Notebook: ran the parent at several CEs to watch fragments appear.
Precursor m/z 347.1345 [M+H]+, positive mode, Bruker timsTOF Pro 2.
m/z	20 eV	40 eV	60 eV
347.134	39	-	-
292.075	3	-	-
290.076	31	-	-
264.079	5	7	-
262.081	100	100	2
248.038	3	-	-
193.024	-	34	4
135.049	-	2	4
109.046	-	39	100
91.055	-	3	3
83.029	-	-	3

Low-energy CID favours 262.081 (C13H13FN3S+), whereas high-energy CID favours 109.046 (C7H6F+).
Proposed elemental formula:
C17H19FN4OS
Candidate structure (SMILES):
O=C(NC1CC1)C1CCCN1c1nnc(Cc2ccc(F)cc2)s1
